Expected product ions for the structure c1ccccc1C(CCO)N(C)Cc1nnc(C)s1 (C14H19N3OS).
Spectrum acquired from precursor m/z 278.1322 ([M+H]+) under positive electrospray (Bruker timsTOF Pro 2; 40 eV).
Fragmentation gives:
(77.0390 0.03); (79.0542 0.04); (91.0550 1.00); (101.0175 0.68); (103.0139 0.03);
(105.0704 0.63); (117.0703 0.13); (144.0595 0.05)
CCS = 162.3
